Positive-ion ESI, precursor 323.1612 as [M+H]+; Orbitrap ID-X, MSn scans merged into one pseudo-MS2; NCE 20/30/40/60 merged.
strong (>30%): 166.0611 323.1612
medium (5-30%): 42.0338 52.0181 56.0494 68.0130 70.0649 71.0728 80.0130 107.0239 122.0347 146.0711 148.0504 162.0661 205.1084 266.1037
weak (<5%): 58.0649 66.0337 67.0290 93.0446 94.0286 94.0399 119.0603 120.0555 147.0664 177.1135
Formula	C17H18N6O
Precursor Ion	C17H19N6O+
Smiles	CN1CCN(c2ncncc2-c2nc(-c3ccccc3)no2)CC1
